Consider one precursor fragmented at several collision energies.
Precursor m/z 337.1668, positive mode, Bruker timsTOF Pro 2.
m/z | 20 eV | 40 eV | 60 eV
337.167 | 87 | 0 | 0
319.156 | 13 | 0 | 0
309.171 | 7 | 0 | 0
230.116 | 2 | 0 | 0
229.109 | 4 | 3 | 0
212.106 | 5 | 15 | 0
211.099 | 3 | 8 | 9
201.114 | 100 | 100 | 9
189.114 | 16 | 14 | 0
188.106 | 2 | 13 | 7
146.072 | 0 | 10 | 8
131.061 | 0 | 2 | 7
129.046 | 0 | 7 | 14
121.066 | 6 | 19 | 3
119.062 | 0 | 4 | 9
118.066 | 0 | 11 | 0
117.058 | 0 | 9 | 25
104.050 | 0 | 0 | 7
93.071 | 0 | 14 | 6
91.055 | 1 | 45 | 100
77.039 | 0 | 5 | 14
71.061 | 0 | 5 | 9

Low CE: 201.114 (C11H13N4+) most intense. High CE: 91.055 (C7H7+) most intense.
Q: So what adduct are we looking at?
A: [M+H]+
Q: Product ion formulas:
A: 319.156 C19H19N4O+, 212.106 C14H14NO+, 201.114 C11H13N4+, 189.114 C10H13N4+, 146.072 C8H8N3+, 129.046 C8H5N2+, 121.066 C8H9O+, 118.066 C8H8N+
Q: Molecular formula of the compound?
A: C19H20N4O2
Q: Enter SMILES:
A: CCc1n[nH]c(-c2ccccc2NC(=O)COc2ccc(C)cc2)n1
